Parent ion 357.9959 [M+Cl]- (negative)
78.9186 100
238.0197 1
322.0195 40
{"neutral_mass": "323.0269", "formula": "C13H14BrN3O2", "smiles": "O=C(O)c1cc(Br)cc(NCCCn2cccn2)c1", "instrument": "Orbitrap ID-X, MSn scans merged into one pseudo-MS2", "collision_energy": "merged NCE 15/20/40/60"}
